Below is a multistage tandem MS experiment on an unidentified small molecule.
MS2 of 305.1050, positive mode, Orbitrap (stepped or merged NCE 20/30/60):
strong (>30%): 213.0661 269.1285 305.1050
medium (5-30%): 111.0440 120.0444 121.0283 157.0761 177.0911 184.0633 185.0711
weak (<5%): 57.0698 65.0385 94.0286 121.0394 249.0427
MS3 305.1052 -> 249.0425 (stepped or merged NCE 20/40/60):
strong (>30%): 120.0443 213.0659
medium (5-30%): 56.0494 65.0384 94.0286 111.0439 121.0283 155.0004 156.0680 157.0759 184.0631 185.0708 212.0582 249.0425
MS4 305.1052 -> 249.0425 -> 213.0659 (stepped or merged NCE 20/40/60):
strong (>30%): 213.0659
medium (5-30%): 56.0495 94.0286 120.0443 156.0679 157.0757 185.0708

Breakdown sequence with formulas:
C16H18ClN2O2+ -(C4H8)-> C12H10ClN2O2+ -(ClH)-> C12H9N2O2+
PRECURSOR_TYPE: [M+H]+. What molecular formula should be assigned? C16H17ClN2O2. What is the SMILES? CCCCOc1cccc(C(=O)Nc2cccnc2Cl)c1.
